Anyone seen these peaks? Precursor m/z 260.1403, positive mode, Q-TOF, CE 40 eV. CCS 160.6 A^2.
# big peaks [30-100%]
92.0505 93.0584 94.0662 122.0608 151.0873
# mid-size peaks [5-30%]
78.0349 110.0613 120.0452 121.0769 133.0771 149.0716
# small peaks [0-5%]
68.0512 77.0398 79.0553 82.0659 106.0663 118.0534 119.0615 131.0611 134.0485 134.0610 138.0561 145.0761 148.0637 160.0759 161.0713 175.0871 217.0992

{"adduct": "[M+H]+", "neutral_mass": "259.1321", "fragments": "151.0873 C8H11N2O+, 122.0608 C7H8NO+, 94.0662 C6H8N+", "formula": "C14H17N3O2", "rdbe": "8", "smiles": "Cc1ccc(C(=O)N(C)Cc2c(C)noc2C)cn1"}
